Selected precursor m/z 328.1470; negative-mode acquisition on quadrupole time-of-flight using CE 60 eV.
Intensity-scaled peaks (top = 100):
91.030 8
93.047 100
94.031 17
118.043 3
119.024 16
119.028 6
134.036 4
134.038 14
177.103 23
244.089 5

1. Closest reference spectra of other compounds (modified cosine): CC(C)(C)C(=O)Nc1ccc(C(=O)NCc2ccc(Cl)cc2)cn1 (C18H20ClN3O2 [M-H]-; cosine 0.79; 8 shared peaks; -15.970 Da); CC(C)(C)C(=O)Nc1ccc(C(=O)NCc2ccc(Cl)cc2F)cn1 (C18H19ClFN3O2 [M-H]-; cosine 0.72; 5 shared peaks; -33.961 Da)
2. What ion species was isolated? [M-H]-
3. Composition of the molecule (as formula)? C18H20FN3O2
4. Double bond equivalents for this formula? 10
5. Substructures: amide; benzene ring; pyridine; aryl fluoride
6. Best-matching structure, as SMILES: CC(C)(C)C(=O)Nc1ccc(C(=O)NCc2ccc(F)cc2)cn1
7. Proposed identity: 6-(2,2-dimethylpropanamido)-N-[(4-fluorophenyl)methyl]pyridine-3-carboxamide
